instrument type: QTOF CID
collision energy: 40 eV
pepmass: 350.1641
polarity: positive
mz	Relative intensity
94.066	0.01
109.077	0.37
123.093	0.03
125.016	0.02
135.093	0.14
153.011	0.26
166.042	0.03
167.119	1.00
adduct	[M+H]+
neutral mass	349.1557
precursor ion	C18H25ClN3O2+
formula	C18H24ClN3O2
groups	amide, methoxy, benzene ring, pyrazole, aryl chloride
smiles	COCCn1nc(C)c(CN(C)C(=O)c2ccc(C)cc2Cl)c1C
name	2-chloro-N-{[1-(2-methoxyethyl)-3,5-dimethyl-1H-pyrazol-4-yl]methyl}-N,4-dimethylbenzamide
